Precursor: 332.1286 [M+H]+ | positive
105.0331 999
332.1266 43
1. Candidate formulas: C8H16F3N7O4 (-0.8 ppm), C21H17NO3 (+1.5 ppm), C12H24Cl2FN3O2 (-4.9 ppm); 30 CHNOPSFCl formulas within 5 ppm
2. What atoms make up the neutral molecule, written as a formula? C21H17NO3
3. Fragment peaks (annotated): 105.0331 C7H5O+
4. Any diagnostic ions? 105.0331 = benzoyl
5. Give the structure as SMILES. Cc1ccc(NC(=O)c2ccccc2)cc1OC(=O)c1ccccc1
6. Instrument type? Orbitrap ID-X
7. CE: 30% (normalized)
